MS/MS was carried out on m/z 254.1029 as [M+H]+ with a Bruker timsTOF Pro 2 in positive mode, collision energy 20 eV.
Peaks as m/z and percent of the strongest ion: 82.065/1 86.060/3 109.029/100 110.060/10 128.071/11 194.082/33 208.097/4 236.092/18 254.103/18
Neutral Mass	253.0950
Precursor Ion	C12H16NO5+
Formula	C12H15NO5
Rdbe	6
Smiles	Cc1ccc(C(=O)N2CCOC(CC(=O)O)C2)o1
